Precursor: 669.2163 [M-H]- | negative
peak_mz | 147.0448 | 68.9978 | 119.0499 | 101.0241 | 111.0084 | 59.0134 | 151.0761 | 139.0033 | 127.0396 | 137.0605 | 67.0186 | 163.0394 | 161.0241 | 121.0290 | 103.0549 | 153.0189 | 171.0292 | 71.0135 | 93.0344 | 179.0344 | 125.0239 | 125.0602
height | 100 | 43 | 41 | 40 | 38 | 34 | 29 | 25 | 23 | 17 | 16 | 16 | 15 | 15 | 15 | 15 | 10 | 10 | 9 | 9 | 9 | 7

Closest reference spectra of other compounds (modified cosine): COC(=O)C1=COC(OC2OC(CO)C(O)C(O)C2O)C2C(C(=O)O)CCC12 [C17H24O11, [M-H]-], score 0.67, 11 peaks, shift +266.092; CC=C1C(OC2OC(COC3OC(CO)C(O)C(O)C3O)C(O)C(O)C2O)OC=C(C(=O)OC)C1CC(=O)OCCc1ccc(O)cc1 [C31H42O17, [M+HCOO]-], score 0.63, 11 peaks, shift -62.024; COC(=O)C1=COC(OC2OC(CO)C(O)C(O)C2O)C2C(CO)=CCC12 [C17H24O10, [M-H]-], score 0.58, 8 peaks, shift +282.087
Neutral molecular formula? C34H38O14
Major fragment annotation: 147.0448 C9H7O2-, 119.0499 C8H7O-, 111.0084 C5H3O3-, 101.0241 C4H5O3-, 68.9978 C3HO2-
Are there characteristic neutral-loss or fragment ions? 59.0134 = acetate or sugar cross-ring ion
Which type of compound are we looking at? Prenol lipids / Terpene glycosides
Structural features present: ester, phenol, alcohol, methoxy, glycoside, benzene ring
Compound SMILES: COC(=O)C1=COC(OC2OC(CO)C(O)C(O)C2O)C(=CCOC(=O)C=Cc2ccccc2)C1CC(=O)OCCc1ccc(O)cc1
Instrument: Orbitrap ID-X
Collision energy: NCE 60%
